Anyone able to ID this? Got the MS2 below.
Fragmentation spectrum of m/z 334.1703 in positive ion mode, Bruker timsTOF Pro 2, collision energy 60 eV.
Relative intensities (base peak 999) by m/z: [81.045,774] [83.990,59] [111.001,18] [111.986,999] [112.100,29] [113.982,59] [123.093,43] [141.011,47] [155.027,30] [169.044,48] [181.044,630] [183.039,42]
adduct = [M+H]+
formula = C16H23N5OS
smiles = CC(C)n1ccnc1CN1CCCN(C(=O)c2cscn2)CC1
name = 1-{[1-(propan-2-yl)-1H-imidazol-2-yl]methyl}-4-(1,3-thiazole-4-carbonyl)-1,4-diazepane
